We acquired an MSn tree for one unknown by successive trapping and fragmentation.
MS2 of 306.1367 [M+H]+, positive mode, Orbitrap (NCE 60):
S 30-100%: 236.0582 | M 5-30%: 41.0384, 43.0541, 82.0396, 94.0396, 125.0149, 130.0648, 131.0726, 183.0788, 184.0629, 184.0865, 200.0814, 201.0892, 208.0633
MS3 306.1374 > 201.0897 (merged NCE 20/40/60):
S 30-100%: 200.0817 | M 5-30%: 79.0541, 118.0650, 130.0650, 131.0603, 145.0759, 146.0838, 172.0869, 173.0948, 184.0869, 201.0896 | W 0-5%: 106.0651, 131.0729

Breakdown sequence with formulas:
C16H21ClN3O+ -(C5H10Cl)-> C11H11N3O+
Neutral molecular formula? C16H20ClN3O
What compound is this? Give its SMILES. Cc1c(Cl)cccc1-n1ccnc(NCCC(C)C)c1=O
